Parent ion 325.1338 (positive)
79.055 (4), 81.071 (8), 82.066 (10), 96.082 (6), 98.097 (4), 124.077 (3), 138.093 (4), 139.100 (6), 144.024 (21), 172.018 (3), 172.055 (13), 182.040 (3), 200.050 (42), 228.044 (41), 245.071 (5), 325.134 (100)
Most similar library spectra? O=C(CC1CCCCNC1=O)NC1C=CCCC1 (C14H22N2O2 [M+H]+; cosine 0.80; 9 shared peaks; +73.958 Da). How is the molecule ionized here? [M+H]+. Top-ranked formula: C14H20N4O3S. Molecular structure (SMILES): O=C(COc1nsnc1N1CCOCC1)N1CCC2CC2C1. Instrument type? Bruker timsTOF Pro 2. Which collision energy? stepped 20/40/60 eV. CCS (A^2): 171.3.
